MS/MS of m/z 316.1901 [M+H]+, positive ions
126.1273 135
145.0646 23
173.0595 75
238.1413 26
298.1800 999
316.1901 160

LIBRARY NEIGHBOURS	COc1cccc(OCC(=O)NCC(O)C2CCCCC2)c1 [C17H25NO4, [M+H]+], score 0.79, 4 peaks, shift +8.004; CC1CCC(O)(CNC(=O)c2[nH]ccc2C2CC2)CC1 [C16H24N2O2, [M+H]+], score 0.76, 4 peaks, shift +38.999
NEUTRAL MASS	315.1834
CANDIDATE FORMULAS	C19H25NO3 (-2.0 ppm), C10H27FN5O3P (-2.3 ppm), C14H28F3NOS (-4.9 ppm); 11 CHNOPSFCl formulas within 5 ppm
FORMULA	C19H25NO3
CLASS	Phenylpropanoids and polyketides > Phenylpropanoic acids
NAME	Mitiglinide
SMILES	O=C(O)C(CC(=O)N1CC2CCCCC2C1)Cc1ccccc1
INSTRUMENT	Orbitrap ID-X
COLLISION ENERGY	NCE 20%
